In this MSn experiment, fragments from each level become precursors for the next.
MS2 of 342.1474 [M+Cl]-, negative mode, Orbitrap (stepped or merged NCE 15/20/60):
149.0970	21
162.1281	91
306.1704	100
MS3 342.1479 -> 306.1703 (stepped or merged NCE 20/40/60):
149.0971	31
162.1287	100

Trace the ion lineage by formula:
C17H25ClNO4- -(ClH)-> C17H24NO4-
- Assigned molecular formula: C17H25NO4
- Tentative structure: CC(Oc1cccc(C(C)(C)C)c1)C(=O)N(C)CCC(=O)O
